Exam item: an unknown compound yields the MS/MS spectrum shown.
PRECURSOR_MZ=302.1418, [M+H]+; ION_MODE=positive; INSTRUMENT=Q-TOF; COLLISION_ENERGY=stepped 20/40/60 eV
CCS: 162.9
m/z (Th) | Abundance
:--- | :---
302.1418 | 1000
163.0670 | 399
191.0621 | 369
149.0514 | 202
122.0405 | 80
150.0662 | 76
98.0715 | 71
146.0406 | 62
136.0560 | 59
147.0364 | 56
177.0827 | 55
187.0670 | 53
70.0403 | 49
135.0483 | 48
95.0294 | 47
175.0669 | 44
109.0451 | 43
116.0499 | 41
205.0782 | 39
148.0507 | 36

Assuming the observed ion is [M+H]+, M is 302.1418 - 1.0073 = 301.1345 Da.
We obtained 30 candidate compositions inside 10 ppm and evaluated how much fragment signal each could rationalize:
C14H23NO4S -0.8 ppm, 73%
C7H18ClF2N9 +1.2 ppm, 75%
C15H16FN5O +2.1 ppm, 97%
C8H24N5O3PS +2.6 ppm, 79%
m/z 95.0294 fits C15H16FN5O (as C6H4F+) and rules out C8H24N5O3PS.
Fragment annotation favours C15H16FN5O, with a +2.1 ppm error and RDBE of 10.
Explained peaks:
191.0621 C10H8FN2O+, loss of C5H9N3
163.0670 C9H8FN2+, loss of C6H9N3O
150.0662 C7H8N3O+, loss of C8H9FN2
149.0514 C8H6FN2+, loss of C7H11N3O
147.0364 C8H4FN2+, loss of C7H13N3O
146.0406 C9H5FN+, loss of C6H12N4O
136.0560 C8H7FN+, loss of C7H10N4O
122.0405 C7H5FN+, loss of C8H12N4O
98.0715 C4H8N3+, loss of C11H9FN2O
Cleaved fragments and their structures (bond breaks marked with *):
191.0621 *CN(CCO*)c1cccc(F)c1C#N
122.0405 *c1cccc(F)c1C#N
98.0715 *c1nncn1CC
The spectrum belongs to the C15H16FN5O compound c1(C2CN(c3cccc(F)c3C#N)CCO2)nncn1CC.
Stereo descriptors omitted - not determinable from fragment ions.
